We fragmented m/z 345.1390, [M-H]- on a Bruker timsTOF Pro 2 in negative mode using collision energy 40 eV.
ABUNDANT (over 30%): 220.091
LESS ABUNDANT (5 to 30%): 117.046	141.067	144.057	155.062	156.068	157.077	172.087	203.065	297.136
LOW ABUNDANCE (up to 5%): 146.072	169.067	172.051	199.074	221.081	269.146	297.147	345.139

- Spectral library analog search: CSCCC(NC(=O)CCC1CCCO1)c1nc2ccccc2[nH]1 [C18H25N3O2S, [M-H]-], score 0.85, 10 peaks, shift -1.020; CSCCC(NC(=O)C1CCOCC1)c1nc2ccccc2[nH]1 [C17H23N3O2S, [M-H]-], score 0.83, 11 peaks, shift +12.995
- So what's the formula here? C17H22N4O2S
- What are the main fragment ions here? 297.136 C16H17N4O2-, 220.091 C11H14N3S-, 203.065 C11H11N2S-, 172.087 C10H10N3-, 155.062 C10H7N2-, 144.057 C8H6N3-, 141.067 C6H9N2O2-, 117.046 C7H5N2-
- Annotated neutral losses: CH4S (methanethiol) to 297.136
- Report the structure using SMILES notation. CSCCC(NC(=O)CN1CCCC1=O)c1nc2ccccc2[nH]1
